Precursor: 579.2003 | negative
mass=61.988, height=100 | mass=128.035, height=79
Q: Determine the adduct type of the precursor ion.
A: [M+Cl]-
Q: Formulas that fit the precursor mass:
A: C29H36O10 (+0.1 ppm), C19H33F4N8O4P (+1.9 ppm), C19H42ClN8O2PS2 (+2.0 ppm), C23H41ClO12 (+4.1 ppm); 213 CHNOPSFCl formulas within 5 ppm
Q: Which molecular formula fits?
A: C29H36O10
Q: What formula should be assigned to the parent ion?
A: C29H36ClO10-
Q: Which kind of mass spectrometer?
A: Orbitrap ID-X
Q: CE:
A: NCE 60
